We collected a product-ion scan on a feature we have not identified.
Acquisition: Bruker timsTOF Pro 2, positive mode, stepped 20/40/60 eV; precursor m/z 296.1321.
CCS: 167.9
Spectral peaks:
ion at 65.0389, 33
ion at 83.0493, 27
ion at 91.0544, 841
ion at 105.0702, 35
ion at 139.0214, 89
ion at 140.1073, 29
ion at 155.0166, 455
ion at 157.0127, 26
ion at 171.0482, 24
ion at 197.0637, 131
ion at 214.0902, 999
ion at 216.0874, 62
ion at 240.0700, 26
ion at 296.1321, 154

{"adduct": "[M+H]+", "formula": "C15H21NO3S", "smiles": "Cc1ccc(S(=O)(=O)CC(C)NC(=O)CC2CC2)cc1"}
